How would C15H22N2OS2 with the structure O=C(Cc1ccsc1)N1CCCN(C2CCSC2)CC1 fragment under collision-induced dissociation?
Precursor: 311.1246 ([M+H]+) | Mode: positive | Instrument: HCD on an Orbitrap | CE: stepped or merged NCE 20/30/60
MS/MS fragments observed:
44.979 <13> <CHS+> | 53.038 <3> <C4H5+> | 58.065 <7> <C3H8N+> | 58.995 <3> <C2H3S+> | 85.010 <6> <C4H5S+> | 87.026 <94> <C4H7S+> |
97.010 <15> <C5H5S+> | 101.107 <8> <C5H13N2+> | 130.068 <3> <C6H12NS+> | 142.068 <3> <C7H12NS+> | 182.063 <23> <C9H12NOS+> | 187.126 <14> <C9H19N2S+> |
208.079 <2> <C11H14NOS+> | 225.106 <13> <C11H17N2OS+> | 268.082 <4> <C13H18NOS2+> | 311.125 <100> <C15H23N2OS2+>
